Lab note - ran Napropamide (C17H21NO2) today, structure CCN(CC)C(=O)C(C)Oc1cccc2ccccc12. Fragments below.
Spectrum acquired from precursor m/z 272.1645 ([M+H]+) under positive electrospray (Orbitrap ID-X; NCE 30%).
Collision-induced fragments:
productMz:44.049, h:0.05, ann:C2H6N+
productMz:58.065, h:0.44, ann:C3H8N+
productMz:72.081, h:0.39, ann:C4H10N+
productMz:74.096, h:0.28, ann:C4H12N+
productMz:100.076, h:0.15, ann:C5H10NO+
productMz:100.112, h:0.07, ann:C6H14N+
productMz:101.083, h:0.07, ann:C5H11NO+
productMz:114.091, h:0.20, ann:C6H12NO+
productMz:128.107, h:0.12, ann:C7H14NO+
productMz:129.115, h:1.00, ann:C7H15NO+
productMz:143.086, h:0.03, ann:C11H11+
productMz:171.081, h:0.89, ann:C12H11O+
productMz:199.076, h:0.16, ann:C13H11O2+
